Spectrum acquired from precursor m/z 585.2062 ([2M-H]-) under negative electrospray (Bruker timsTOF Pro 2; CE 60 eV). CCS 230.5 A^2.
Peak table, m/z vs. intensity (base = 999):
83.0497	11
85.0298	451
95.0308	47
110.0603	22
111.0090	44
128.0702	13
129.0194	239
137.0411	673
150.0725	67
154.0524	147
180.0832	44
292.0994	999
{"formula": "C15H16FNO4", "fragments": "292.0994 C15H15FNO4-, 150.0725 C9H9FN-, 137.0411 C8H6FO-, 95.0308 C6H4F-, 85.0298 C4H5O2-", "smiles": "c1cc(F)cc(C2CN(C(=O)C3CC3C(=O)O)CCO2)c1"}
